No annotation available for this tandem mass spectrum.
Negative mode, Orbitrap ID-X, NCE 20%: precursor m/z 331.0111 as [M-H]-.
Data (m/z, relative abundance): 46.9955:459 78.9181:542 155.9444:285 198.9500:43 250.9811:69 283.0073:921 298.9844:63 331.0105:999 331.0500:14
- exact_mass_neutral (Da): 332.0194
- Looking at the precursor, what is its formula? C12H16BrN2O2S-
- Fragment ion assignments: 298.9844 C11H12BrN2OS-; 283.0073 C11H12BrN2O2-; 250.9811 C10H8BrN2O-; 198.9500 C6H4BrN2O-; 155.9444 C5H3BrN-; 78.9181 Br-; 46.9955 CH3S-
- Assignment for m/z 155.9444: C5H3BrN-
- Name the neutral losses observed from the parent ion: CH4O (methanol) to 298.9844, CH4S (methanethiol) to 283.0073
- Which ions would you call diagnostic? 78.9181 = bromide
- What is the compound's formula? C12H17BrN2O2S
- How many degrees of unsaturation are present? 5
- Groups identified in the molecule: amide; methoxy; thioether; pyridine; aryl bromide
- Propose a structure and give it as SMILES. COC(CCSC)CNC(=O)c1cncc(Br)c1
